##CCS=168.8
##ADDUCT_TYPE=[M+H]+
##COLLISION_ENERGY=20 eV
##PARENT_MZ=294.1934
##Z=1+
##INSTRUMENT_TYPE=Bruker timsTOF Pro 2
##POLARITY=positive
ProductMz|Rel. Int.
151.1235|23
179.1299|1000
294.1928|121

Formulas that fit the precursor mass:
C13H28ClN3O2 (-3.0 ppm), C14H23N5O2 (+3.2 ppm), C11H27N5O2S (-8.3 ppm); 9 CHNOPSFCl formulas within 10 ppm
Assigned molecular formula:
C14H23N5O2
Peak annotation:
179.1299 C9H15N4+
Product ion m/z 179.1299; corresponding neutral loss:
C5H9NO2
functional_groups:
amide, tertiary amine, piperidine, morpholine
What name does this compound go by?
4-{1-[(1-methyl-1H-1,2,3-triazol-4-yl)methyl]piperidine-2-carbonyl}morpholine
Any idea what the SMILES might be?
Cn1cc(CN2CCCCC2C(=O)N2CCOCC2)nn1
